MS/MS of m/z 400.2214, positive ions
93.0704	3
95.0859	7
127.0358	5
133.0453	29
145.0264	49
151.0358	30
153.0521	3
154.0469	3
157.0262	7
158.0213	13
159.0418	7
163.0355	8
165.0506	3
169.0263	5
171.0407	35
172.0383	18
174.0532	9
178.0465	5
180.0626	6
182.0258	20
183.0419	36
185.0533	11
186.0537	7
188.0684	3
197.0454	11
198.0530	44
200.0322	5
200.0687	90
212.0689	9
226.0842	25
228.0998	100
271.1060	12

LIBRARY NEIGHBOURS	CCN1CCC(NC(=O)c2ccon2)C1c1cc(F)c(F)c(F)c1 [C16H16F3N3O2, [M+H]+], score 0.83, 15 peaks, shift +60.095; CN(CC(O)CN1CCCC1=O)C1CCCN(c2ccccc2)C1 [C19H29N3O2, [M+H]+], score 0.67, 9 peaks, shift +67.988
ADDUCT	[M+H]+
FORMULA	C20H28F3N3O2
FRAGMENTS	228.0998 C12H13F3N+; 226.0842 C12H11F3N+; 200.0687 C10H9F3N+; 198.0530 C10H7F3N+; 183.0419 C10H6F3+; 171.0407 C9H6F3+; 151.0358 C9H5F2+; 145.0264 C7H4F3+
GROUPS	tertiary amine, urea, benzene ring, pyrrolidine, aryl fluoride
SMILES	O1CCC(CNC(=O)NC2CCN(CC)C2c2cc(F)c(F)c(F)c2)C1(C)C
INSTRUMENT	Bruker timsTOF Pro 2
COLLISION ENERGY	60 eV
CCS	201.2
